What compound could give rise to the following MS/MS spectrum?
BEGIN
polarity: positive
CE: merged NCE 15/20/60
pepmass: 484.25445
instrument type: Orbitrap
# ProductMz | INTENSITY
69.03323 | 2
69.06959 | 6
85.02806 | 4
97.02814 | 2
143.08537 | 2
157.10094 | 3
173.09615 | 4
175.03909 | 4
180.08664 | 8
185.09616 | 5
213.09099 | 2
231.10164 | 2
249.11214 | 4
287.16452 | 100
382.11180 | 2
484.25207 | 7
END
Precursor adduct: [M+NH4]+
Monoisotopic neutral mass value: 466.2203
Interpreted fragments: 287.16452 C18H23O3+, 185.09616 C13H13O+, 69.06959 C5H9+
Ion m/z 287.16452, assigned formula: C18H23O3+
Which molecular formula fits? C24H34O9
How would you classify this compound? Organooxygen compounds / Carbohydrates and carbohydrate conjugates
SMILES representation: CC(C)=CCc1cc(OC2OC(CO)C(O)C(O)C2O)cc(CC=C(C)C)c1C(O)C(=O)O
